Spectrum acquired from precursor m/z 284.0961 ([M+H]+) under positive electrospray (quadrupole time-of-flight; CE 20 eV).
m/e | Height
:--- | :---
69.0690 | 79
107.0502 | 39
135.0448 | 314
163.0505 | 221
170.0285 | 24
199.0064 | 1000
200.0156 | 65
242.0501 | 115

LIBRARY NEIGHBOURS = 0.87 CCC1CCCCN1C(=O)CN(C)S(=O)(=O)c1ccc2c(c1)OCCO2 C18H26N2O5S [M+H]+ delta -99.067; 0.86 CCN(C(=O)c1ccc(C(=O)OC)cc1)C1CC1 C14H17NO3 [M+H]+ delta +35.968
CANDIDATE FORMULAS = C15H19Cl2N (-2.2 ppm), C13H17NO4S (+3.5 ppm), C11H20ClFNO2P (-5.6 ppm), C7H18N5O3PS (+7.2 ppm); 25 CHNOPSFCl formulas within 10 ppm
FORMULA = C13H17NO4S
SMILES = C=CCC(C)NS(=O)(=O)c1cccc(CC(=O)O)c1
